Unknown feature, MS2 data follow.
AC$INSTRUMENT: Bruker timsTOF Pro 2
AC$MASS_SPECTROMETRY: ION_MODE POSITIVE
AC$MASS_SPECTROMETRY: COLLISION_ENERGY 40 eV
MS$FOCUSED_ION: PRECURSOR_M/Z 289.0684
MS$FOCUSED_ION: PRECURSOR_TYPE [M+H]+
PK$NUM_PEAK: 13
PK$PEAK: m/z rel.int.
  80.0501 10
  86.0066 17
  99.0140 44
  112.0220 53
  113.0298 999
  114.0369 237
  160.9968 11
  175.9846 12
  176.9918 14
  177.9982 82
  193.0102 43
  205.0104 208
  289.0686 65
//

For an [M+H]+ ion, the uncharged species has mass 289.0684 - 1.0073 = 288.0611 Da.
formula_candidates=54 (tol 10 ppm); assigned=C11H16N2O3S2; error=+3.1 ppm; rdbe=5
Candidate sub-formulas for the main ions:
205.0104 C6H9N2O2S2+, loss of C5H8O
193.0102 C5H9N2O2S2+, loss of C6H8O
177.9982 C5H8NO2S2+, loss of C6H9NO
113.0298 C5H7NS+, loss of C6H10NO3S
112.0220 C5H6NS+, loss of C6H11NO3S
99.0140 C4H5NS+, loss of C7H12NO3S
Assign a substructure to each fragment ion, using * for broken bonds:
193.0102 *N(*)S(=O)(=O)c1cnc(CC)s1
177.9982 *S(=O)(=O)c1cnc(CC)s1
113.0298 *c1cnc(CC)s1
112.0220 *c1cnc(CC)s1
The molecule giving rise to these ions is CCc1ncc(S(=O)(=O)N2CC3(CCOC3)C2)s1 (C11H16N2O3S2).
